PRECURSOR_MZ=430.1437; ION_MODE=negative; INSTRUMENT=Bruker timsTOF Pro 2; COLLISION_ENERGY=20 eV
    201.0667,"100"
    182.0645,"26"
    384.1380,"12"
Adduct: [M+HCOO]-. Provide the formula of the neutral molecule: C20H23N3O3S. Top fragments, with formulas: 384.1380 C20H22N3O3S-, 201.0667 C11H9N2O2-, 182.0645 C9H12NOS-. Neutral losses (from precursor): CH2O2 (formic acid from the adduct) to 384.1380. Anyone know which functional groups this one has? amide, benzene ring, thiazole. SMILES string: Cc1nc(C2CCCOC2)sc1C(=O)N1Cc2ccccc2CC1C(N)=O.
